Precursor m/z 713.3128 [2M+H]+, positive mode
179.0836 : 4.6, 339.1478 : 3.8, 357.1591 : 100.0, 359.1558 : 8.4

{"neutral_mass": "356.1518", "formula": "C15H24N4O4S", "precursor_ion": "C30H49N8O8S2+", "groups": "amide; sulfonamide; pyrazole", "smiles": "CC1Cc2c(C(=O)N3CCCN(S(C)(=O)=O)CC3)n[nH]c2C(C)O1", "instrument": "Bruker timsTOF Pro 2", "collision_energy": "40 eV", "ccs": "255.9"}
